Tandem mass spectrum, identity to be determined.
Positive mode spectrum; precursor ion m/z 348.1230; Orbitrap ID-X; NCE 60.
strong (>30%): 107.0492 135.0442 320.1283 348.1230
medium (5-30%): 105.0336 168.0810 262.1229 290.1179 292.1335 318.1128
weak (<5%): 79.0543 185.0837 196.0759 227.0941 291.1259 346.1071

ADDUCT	[M+H]+
FORMULA	C21H17NO4
GROUPS	benzene ring; pyridine
SMILES	c1cc2c(cc1Cc1cncc(Cc3ccc4c(c3)OCO4)c1)OCO2
